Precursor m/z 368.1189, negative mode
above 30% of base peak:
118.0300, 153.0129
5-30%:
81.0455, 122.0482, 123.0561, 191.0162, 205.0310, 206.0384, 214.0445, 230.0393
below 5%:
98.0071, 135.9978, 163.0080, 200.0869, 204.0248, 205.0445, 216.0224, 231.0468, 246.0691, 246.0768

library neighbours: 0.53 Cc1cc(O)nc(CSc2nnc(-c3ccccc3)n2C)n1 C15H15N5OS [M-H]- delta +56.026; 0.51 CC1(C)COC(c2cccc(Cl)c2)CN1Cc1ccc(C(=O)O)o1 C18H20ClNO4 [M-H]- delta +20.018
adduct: [M-H]-
candidate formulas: C18H19N5O2S (+0.6 ppm), C13H22F3N5S2 (-1.9 ppm), C11H21F5N3O3P (+5.7 ppm), C12H24ClN5O4S (+6.6 ppm); 94 CHNOPSFCl formulas within 10 ppm
formula: C18H19N5O2S
fragments: 214.0445 C11H8N3S-; 153.0129 C6H5N2OS-; 123.0561 C6H7N2O-
rdbe: 12
smiles: n1c(C)cc(O)nc1CSc1nnc(-c2ccccc2OC)n1CC=C
name: 2-({[5-(2-methoxyphenyl)-4-(prop-2-en-1-yl)-4H-1,2,4-triazol-3-yl]sulfanyl}methyl)-6-methylpyrimidin-4-ol
instrument: Bruker timsTOF Pro 2
collision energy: 40 eV
ccs: 184.4
